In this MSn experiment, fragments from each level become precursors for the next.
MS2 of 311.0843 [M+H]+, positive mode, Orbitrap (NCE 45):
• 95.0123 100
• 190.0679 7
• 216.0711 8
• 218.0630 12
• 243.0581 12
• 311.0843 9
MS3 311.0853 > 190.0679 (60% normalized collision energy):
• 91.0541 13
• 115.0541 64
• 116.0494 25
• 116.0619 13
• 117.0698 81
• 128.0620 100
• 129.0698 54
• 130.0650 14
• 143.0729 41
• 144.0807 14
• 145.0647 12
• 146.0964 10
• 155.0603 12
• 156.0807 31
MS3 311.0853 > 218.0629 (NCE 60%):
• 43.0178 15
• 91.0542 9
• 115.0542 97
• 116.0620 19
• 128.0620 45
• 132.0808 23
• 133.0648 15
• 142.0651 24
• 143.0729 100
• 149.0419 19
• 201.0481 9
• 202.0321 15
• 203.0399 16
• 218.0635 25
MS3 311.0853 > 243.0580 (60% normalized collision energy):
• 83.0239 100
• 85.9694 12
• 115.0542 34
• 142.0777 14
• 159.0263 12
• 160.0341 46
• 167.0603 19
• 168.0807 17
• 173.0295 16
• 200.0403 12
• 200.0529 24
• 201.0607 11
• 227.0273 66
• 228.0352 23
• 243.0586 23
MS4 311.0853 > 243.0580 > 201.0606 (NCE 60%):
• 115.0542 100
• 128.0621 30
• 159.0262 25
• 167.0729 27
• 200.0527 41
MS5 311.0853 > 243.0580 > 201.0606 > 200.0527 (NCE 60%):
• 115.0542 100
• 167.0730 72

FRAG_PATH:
C17H15N2O2S+ -(C4H4O)-> C13H11N2OS+ -(CNO)-> C12H11NS+ -(H)-> C12H10NS+
Formula: C17H14N2O2S
Smiles: Cn1c2c(sc1=NC(=O)c1ccco1)CCc1ccccc1-2
